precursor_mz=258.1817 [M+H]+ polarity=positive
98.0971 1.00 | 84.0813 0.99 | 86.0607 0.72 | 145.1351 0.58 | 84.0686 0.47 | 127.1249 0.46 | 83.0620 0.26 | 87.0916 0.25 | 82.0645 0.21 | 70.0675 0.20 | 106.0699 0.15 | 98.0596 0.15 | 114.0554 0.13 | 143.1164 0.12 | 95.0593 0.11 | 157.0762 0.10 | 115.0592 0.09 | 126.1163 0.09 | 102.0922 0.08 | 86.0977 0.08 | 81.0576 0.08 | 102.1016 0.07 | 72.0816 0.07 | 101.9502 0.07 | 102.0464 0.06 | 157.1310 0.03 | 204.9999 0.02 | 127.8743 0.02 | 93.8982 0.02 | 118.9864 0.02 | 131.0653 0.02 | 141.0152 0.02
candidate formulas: C12H23N3O3 (+1.9 ppm), C10H20FN7 (-7.8 ppm), C12H23F4N (-8.7 ppm)
formula: C12H23N3O3
fragments: 98.0971 C6H12N+; 86.0607 C4H8NO+; 84.0813 C5H10N+
smiles: CC(=O)N(C)CC(=O)N1CCN(CC(C)O)CC1
name: N-(2-{4-[(2S)-2-hydroxypropyl]piperazin-1-yl}-2-oxoethyl)-N-methylacetamide
instrument: Bruker timsTOF Pro 2
collision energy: 60 eV
ccs: 152.7
